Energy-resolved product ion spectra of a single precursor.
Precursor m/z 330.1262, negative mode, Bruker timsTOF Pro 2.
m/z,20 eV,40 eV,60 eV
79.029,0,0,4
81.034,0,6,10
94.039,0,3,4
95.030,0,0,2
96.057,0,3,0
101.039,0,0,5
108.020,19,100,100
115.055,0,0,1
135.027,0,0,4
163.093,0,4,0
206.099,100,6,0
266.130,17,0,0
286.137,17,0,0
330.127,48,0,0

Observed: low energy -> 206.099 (C12H13FNO-) base peak; high energy -> 108.020 (C4H2N3O-) base peak.
adduct	[M-H]-
fragments	286.137 C16H17FN3O-; 266.130 C16H16N3O-; 206.099 C12H13FNO-; 108.020 C4H2N3O-
formula	C17H18FN3O3
smiles	c1cc(F)ccc1C1(C(=O)Nc2ccn(CC(=O)O)n2)CC1(C)C
